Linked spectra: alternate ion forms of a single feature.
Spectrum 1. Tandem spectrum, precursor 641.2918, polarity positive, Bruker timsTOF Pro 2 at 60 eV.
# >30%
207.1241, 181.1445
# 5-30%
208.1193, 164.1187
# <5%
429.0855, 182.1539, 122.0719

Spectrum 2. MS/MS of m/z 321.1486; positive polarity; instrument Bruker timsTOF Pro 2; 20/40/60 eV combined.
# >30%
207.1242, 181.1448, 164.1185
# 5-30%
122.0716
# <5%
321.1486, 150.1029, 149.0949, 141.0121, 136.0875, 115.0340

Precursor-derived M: 320.1423 from 641.2918 as [2M+H]+; 320.1413 from 321.1486 as [M+H]+.
formula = C14H20N6OS
fragments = from the [M+H]+ precursor, 207.1242 C10H15N4O+; 181.1448 C9H17N4+; 164.1185 C9H14N3+; 136.0875 C7H10N3+; 122.0716 C6H8N3+
smiles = n1nc2n(c1CCCNC(=O)Nc1nc(C)cs1)CCCC2
